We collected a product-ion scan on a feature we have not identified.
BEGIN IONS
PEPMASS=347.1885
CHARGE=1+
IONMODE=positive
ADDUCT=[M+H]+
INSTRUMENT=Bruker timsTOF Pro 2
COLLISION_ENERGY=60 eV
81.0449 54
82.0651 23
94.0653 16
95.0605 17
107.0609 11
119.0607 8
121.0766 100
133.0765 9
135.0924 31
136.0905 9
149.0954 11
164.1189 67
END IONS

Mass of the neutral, [M+H]+ basis: 347.1885 - 1.0073 = 346.1812 Da
46 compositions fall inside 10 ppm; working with C18H23FN4O2 (+2.1 ppm; RDBE 9).
Identify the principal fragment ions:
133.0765 C8H9N2+, loss of C10H15FN2O2
121.0766 C7H9N2+, loss of C11H15FN2O2
119.0607 C7H7N2+, loss of C11H17FN2O2
107.0609 C6H7N2+, loss of C12H17FN2O2
95.0605 C5H7N2+, loss of C13H17FN2O2
94.0653 C6H8N+, loss of C12H16FN3O2
82.0651 C5H8N+, loss of C13H16FN3O2
81.0449 C4H5N2+, loss of C14H19FN2O2
Annotation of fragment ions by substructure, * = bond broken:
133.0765 *CCCC(C*)c1ccn[nH]1
94.0653 *CN1CCCC(*)C1
82.0651 *C1CCCN(*)C1
81.0449 *C(*)c1ccn[nH]1
Conclusion: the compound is O=C(CN1CCCC(c2ccn[nH]2)C1)NCCOc1ccc(F)cc1, formula C18H23FN4O2.
